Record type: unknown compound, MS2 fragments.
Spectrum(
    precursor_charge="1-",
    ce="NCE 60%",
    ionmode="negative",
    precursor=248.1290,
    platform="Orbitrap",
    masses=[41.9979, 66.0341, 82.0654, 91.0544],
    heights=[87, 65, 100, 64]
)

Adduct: [M-H]-
Neutral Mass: 249.1365
Precursor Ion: C14H18NO3-
Fragments: 41.9979 CNO-
Diagnostic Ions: 41.9979 = cyanate
Formula: C14H19NO3
Rdbe: 6
Groups: carboxylic acid, amide, benzene ring
Smiles: Cc1cccc(C(=O)NC(CC(C)C)C(=O)O)c1
